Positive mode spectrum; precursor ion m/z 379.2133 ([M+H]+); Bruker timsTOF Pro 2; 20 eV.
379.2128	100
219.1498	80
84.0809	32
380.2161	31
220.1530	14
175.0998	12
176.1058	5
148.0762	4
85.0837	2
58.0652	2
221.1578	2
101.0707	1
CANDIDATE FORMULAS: C16H31ClF4N2O (-0.2 ppm), C22H26N4O2 (+1.2 ppm), C18H22N10 (+8.3 ppm), C14H27FN6O5 (+8.8 ppm); 52 CHNOPSFCl formulas within 10 ppm
FORMULA: C22H26N4O2
FRAGMENTS: 219.1498 C13H19N2O+; 175.0998 C9H11N4+; 84.0809 C5H10N+
SMILES: CCN1CC(CN(C)Cc2nc(Cc3ccccc3)no2)Oc2ccccc21
NAME: [(3-benzyl-1,2,4-oxadiazol-5-yl)methyl][(4-ethyl-3,4-dihydro-2H-1,4-benzoxazin-2-yl)methyl]methylamine
